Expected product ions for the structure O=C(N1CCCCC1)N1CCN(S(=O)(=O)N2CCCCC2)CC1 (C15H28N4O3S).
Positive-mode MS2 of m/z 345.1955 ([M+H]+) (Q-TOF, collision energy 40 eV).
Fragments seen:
30-100% | 112.076
5-30% | 69.070,84.081
CCS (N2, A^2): 177.0
